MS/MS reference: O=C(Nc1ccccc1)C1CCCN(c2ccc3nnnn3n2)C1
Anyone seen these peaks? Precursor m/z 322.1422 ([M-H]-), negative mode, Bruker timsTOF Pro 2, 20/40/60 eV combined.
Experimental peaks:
low, 0-5%: 160.077, 93.046
mid, 5-30%: 239.118, 135.043, 67.020
high, 30-100%: 322.142, 229.084, 92.051
